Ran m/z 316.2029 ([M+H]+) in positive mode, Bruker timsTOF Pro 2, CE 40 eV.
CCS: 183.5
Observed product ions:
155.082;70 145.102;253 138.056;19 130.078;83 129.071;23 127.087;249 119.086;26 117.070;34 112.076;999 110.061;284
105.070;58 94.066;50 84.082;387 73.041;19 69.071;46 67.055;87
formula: C18H25N3O2
groups: amide; urea; benzene ring; piperidine
smiles: Cc1ccc(C2CC2NC(=O)N2CCC(C(N)=O)CC2)cc1C
